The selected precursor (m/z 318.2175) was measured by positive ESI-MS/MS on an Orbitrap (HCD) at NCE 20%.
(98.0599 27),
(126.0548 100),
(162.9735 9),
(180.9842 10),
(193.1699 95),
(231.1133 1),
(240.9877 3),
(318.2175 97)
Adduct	[M+H]+
Neutral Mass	317.2103
Formula	C18H27N3O2
Groups	amide, lactam
Smiles	O=C1CCCN1CC(=O)N1N=C2CCCCC2C12CCCCC2
